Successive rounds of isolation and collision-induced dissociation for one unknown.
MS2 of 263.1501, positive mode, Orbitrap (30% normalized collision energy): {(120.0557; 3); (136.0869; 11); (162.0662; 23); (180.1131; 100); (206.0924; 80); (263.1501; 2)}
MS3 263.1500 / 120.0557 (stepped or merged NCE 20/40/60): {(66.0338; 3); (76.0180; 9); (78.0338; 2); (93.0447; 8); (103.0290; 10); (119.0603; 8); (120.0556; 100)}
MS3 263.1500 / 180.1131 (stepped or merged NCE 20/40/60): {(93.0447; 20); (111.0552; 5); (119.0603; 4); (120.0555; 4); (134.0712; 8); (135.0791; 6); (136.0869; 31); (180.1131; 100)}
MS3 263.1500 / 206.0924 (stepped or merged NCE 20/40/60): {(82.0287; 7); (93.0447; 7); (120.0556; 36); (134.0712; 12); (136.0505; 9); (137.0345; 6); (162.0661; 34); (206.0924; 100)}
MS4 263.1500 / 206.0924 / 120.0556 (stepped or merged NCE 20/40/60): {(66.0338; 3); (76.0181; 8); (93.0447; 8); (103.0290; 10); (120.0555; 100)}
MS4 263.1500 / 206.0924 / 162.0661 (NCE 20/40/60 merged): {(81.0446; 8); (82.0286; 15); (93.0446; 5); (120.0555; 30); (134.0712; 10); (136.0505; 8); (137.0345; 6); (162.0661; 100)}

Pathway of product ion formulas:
C13H19N4O2+, minus C7H13NO2 gives C6H6N3+
C13H19N4O2+, minus C4H5NO gives C9H14N3O+
C13H19N4O2+, minus C3H7N gives C10H12N3O2+, minus C4H6O2 gives C6H6N3+
C13H19N4O2+, minus C3H7N gives C10H12N3O2+, minus C2H4O gives C8H8N3O+
How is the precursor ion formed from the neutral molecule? [M+H]+. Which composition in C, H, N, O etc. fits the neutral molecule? C13H18N4O2. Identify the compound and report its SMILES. O=C(Nc1cccnc1N1CCOCC1)NC1CC1. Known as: 3-cyclopropyl-1-[2-(morpholin-4-yl)pyridin-3-yl]urea.
